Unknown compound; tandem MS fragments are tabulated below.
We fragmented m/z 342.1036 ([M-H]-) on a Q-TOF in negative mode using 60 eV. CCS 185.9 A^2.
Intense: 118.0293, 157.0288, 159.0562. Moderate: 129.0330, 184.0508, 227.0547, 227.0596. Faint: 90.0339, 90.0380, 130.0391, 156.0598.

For [M-H]- the neutral molecule weighs 342.1036 + 1.0073 = 343.1109.
formula_candidates=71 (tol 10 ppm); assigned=C16H17N5O2S; error=+1.7 ppm; rdbe=11
Fragments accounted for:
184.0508 C10H6N3O-, loss of C6H10N2OS
159.0562 C9H7N2O-, loss of C7H9N3OS
The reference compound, CC(C)Cc1nnc(NC(=O)c2cc(-c3ccccc3O)n[nH]2)s1, has the formula C16H17N5O2S.
